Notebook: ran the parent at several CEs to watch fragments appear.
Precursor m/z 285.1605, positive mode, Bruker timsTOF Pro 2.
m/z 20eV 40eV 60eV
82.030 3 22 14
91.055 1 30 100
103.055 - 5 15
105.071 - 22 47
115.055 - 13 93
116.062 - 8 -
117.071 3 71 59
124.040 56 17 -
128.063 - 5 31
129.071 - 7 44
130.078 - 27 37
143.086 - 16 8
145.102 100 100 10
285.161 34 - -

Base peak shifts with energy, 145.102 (C11H13+) first, then 91.055 (C7H7+) at the top of the ramp.
Question: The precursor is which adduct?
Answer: [M+H]+
Question: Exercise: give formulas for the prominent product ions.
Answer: 145.102 C11H13+; 143.086 C11H11+; 130.078 C10H10+; 129.071 C10H9+; 128.063 C10H8+; 124.040 C6H6NO2+; 117.071 C9H9+; 115.055 C9H7+
Question: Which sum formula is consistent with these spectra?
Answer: C17H20N2O2
Question: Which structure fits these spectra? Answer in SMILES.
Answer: Cc1onc(C)c1C(=O)NCC1CCCc2ccccc21
Question: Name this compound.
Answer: 3,5-dimethyl-N-[(1,2,3,4-tetrahydronaphthalen-1-yl)methyl]-1,2-oxazole-4-carboxamide
